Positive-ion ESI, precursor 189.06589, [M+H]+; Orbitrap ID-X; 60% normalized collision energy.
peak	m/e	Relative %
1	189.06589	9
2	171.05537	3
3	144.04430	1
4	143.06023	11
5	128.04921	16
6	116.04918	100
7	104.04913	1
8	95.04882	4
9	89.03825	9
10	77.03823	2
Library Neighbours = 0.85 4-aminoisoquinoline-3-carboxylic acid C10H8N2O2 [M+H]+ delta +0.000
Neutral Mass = 188.0586
Candidate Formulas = C10H8N2O2 (+0.2 ppm), C7H12ClF3 (+3.5 ppm), C5H11F3N2S (-4.7 ppm), C5H9ClN6 (+4.7 ppm)
Formula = C10H8N2O2
Rdbe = 8
Class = Organoheterocyclic compounds / Azoles
Smiles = O=C(O)c1cnc(-c2ccccc2)[nH]1
